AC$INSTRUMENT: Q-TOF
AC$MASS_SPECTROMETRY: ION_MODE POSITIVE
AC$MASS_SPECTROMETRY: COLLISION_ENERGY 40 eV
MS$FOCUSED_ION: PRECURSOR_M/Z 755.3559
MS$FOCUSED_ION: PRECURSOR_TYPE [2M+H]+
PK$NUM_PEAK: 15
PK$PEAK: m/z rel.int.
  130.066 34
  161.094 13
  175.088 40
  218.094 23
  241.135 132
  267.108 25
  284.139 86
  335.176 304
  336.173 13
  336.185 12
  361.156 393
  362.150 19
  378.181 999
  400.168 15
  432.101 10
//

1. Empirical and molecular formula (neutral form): C22H23N3O3
2. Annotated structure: NC(=O)c1cn(CC(=O)NC2CC(COc3ccccc3)C2)c2ccccc12
3. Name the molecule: 1-({[(1s,3s)-3-(phenoxymethyl)cyclobutyl]carbamoyl}methyl)-1H-indole-3-carboxamide
